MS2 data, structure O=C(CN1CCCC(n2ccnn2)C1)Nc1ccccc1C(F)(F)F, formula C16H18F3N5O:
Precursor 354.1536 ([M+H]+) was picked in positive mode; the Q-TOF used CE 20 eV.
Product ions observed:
96.0813 5 C6H10N+
165.1139 2 C8H13N4+
285.1214 100 C14H16F3N2O+
354.1542 6 C16H19F3N5O+
CCS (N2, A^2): 179.6
